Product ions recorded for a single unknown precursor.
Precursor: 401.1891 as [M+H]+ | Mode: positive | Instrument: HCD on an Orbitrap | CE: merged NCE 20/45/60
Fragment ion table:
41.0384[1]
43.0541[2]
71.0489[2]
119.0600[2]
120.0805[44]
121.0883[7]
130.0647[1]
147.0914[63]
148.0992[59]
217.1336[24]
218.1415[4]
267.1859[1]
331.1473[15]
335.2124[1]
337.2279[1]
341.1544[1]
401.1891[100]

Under [M+H]+, neutral M equals 401.1891 - 1.0073 = 400.1818 Da.
Got 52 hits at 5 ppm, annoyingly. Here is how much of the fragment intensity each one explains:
C22H28N2O3S -0.6 ppm, 99%
C20H22F2N6O -1.2 ppm, 99%
C17H29ClN6OS +1.5 ppm, 99%
C16H29N6O2PS +2.0 ppm, 99%
C15H25FN8O2S +3.3 ppm, 99%
Explained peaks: C22H28N2O3S ties C20H22F2N6O. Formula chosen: C22H28N2O3S (-0.6 ppm, RDBE 10).
Here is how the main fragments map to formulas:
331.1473 C18H23N2O2S+, loss of C4H6O
218.1415 C13H18N2O+, loss of C9H11O2S
217.1336 C13H17N2O+, loss of C9H12O2S
148.0992 C9H12N2+, loss of C13H17O3S
147.0914 C9H11N2+, loss of C13H18O3S
121.0883 C8H11N+, loss of C14H18NO3S
120.0805 C8H10N+, loss of C14H19NO3S
Answer: C22H28N2O3S, Cc1cc(C)c(S(=O)(=O)Nc2ccc3c(c2)N(C(=O)C(C)C)CCC3)cc1C
